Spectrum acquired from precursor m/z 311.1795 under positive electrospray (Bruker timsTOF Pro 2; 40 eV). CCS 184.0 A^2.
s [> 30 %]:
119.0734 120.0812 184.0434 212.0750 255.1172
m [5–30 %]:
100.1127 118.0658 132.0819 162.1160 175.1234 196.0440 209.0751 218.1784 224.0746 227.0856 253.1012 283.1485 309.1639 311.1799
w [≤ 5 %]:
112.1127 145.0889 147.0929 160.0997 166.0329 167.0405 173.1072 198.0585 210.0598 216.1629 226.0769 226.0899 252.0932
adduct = [M+H]+
precursor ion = C16H27N2O2S+
fragments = 255.1172 C12H19N2O2S+, 218.1784 C14H22N2+, 212.0750 C10H14NO2S+, 209.0751 C10H13N2OS+, 184.0434 C8H10NO2S+, 162.1160 C10H14N2+, 120.0812 C8H10N+, 119.0734 C8H9N+
neutral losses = C4H8 (butene) to 255.1172
formula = C16H26N2O2S
rdbe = 5
name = 1-[4-(ethanesulfonyl)phenyl]-4-(2-methylpropyl)piperazine
smiles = O=S(=O)(CC)c1ccc(N2CCN(CC(C)C)CC2)cc1
